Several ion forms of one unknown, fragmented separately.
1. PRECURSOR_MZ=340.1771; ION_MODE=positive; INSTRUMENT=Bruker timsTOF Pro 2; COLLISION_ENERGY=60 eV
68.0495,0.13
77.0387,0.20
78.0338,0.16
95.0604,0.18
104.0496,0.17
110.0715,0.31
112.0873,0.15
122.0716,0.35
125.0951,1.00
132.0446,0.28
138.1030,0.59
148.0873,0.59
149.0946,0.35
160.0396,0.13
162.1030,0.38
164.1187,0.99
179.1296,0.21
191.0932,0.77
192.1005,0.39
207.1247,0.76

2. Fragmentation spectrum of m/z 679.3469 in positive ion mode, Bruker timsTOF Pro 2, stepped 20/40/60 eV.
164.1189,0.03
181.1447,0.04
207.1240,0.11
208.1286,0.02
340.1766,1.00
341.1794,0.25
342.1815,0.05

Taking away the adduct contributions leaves 339.1698 from 340.1771 as [M+H]+; 339.1698 from 679.3469 as [2M+H]+.
Predicted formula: C18H21N5O2
Fragmentation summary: from the [2M+H]+ precursor, 340.1766 C18H22N5O2+, 207.1240 C10H15N4O+, 181.1447 C9H17N4+
Give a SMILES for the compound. CC(C)c1nnc2n1CC(NC(=O)Cc1noc3ccccc13)CC2
